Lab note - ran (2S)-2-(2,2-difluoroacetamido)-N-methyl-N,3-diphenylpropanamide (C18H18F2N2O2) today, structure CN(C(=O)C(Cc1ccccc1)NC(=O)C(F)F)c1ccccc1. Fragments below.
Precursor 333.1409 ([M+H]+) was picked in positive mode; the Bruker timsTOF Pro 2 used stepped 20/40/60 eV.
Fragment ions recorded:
93.0588 | 47% / 103.0553 | 38% / 108.0818 | 100% / 119.0740 | 23% / 120.0817 | 22% / 180.0630 | 17% = C10H8F2N+ / 198.0736 | 94% = C10H10F2NO+
Collision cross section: 170.2
